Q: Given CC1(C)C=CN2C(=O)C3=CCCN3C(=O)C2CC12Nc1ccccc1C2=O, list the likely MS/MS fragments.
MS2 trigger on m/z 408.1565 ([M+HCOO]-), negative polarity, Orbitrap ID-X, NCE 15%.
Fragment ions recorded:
<peaks>
Mz 44.998 Int 15
Mz 144.045 Int 5
Mz 163.051 Int 81
Mz 198.092 Int 31
Mz 362.148 Int 100
</peaks>
